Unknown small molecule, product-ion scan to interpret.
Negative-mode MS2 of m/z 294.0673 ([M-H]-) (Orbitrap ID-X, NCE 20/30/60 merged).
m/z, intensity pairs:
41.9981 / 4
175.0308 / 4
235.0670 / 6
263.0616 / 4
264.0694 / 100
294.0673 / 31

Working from [M-H]-: M = 294.0673 + 1.0073 = 295.0746 Da.
Filtering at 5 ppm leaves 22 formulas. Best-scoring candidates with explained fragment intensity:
C9H18N3O4PS -3.3 ppm, 100%
C16H10FN3O2 -3.8 ppm, 100%
C10H18ClN3O3S -3.9 ppm, 100%
C7H12F2N7O2P -4.2 ppm, 100%
C8H12ClF2N7O -4.8 ppm, 95%
Result: C16H10FN3O2 (-3.8 ppm, RDBE 13). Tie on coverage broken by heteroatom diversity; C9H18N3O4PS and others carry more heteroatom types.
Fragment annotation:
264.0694 C16H9FN2O-, loss of NO
263.0616 C16H8FN2O-, loss of HNO
235.0670 C15H8FN2-, loss of CHNO2
Annotation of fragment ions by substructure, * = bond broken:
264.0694 *c1c(-c2c(O)[nH]c3ccc(F)cc23)[nH]c2ccccc12
263.0616 *c1c(-c2c(O)[nH]c3ccc(F)cc23)[nH]c2ccccc12
What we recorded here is 5'-fluoroindirubinoxime, with formula C16H10FN3O2 and SMILES O=Nc1c(-c2c(O)[nH]c3ccc(F)cc23)[nH]c2ccccc12.
